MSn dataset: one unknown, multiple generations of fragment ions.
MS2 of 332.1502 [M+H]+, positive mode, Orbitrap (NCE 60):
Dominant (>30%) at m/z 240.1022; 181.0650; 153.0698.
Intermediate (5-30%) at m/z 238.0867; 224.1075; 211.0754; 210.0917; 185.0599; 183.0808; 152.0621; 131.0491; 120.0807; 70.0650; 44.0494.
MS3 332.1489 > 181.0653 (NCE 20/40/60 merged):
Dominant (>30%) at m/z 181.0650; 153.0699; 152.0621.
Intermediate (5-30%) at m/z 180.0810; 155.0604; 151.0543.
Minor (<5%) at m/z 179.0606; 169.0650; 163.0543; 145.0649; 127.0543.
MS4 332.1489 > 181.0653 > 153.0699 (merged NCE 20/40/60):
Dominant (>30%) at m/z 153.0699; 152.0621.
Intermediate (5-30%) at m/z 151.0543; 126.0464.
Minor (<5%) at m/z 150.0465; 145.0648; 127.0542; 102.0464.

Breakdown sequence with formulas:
C18H22NO5+ -(C5H13NO4)-> C13H9O+ -(CO)-> C12H9+
{"formula": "C18H21NO5", "smiles": "COC1C=CC23c4cc5c(cc4COC2(O)CN(C)C3C1)OCO5", "name": "Tazettine"}
